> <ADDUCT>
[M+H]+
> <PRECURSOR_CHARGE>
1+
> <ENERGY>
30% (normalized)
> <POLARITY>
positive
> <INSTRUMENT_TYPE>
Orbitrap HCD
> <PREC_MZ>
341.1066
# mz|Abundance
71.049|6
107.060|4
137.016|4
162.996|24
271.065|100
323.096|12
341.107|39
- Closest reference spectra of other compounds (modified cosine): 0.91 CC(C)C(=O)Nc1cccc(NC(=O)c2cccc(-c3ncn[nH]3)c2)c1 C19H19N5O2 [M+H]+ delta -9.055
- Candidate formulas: C8H20Cl2F2N6O2 (+0.1 ppm), C17H16N4O2S (-0.2 ppm), C17H22ClO3P (-0.5 ppm), C11H21ClF4N2OS (-1.8 ppm), C12H20O11 (-3.6 ppm); 43 CHNOPSFCl formulas within 5 ppm
- State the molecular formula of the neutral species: C17H16N4O2S
- Assign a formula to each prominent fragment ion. 323.096 C17H15N4OS+; 271.065 C13H11N4OS+; 162.996 C7H3N2OS+; 137.016 C6H5N2S+; 107.060 C6H7N2+; 71.049 C4H7O+
- Annotated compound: N-[4-(butanoylamino)phenyl]-2,1,3-benzothiadiazole-5-carboxamide
- Annotation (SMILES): CCCC(=O)Nc1ccc(NC(=O)c2ccc3nsnc3c2)cc1
